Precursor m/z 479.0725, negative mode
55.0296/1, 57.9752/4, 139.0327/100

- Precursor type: [M+HCOO]-
- Monoisotopic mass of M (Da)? 434.0750
- Formulas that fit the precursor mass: C18H19ClN6OS2 (-1.7 ppm), C13H16FN6O8P (-1.9 ppm), C11H15F5N8OS2 (+2.9 ppm), C24H16F2N2S2 (+4.6 ppm); 169 CHNOPSFCl formulas within 5 ppm
- Which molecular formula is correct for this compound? C18H19ClN6OS2
- Determine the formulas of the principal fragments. 57.9752 CNS-
- Which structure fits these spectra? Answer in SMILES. Cc1cc(C)nc(SCc2nnc(SCC(=O)Nc3cccc(Cl)c3)n2C)n1
- Which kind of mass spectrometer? Orbitrap ID-X
- Which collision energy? 60% (normalized)
